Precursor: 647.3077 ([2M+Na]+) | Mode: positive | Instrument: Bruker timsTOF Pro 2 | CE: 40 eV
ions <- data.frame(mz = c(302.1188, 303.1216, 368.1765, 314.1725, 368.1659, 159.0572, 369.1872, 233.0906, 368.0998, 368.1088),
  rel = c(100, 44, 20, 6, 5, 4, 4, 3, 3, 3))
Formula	C17H20N4O2
Groups	methoxy, urea, benzene ring, pyrimidine
Smiles	COc1ncncc1NC(=O)NC(Cc1ccccc1)C1CC1
